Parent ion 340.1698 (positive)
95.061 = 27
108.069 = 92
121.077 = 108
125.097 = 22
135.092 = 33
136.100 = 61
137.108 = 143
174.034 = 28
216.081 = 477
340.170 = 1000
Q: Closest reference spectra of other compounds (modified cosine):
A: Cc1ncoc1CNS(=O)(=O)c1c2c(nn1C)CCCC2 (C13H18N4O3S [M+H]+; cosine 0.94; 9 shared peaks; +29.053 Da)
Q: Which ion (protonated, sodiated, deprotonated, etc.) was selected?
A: [M+H]+
Q: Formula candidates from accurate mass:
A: C16H25N3O3S (+2.5 ppm), C9H19F6N7 (+5.6 ppm), C13H21N7O4 (-8.8 ppm), C21H25NOS (-9.3 ppm); 41 CHNOPSFCl formulas within 10 ppm
Q: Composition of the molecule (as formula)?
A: C16H25N3O3S
Q: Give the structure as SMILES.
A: Cn1nc2c(c1S(=O)(=O)NC1C3CCOC3C1(C)C)CCCC2
Q: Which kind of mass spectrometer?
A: Bruker timsTOF Pro 2
Q: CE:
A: stepped 20/40/60 eV
Q: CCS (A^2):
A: 178.4
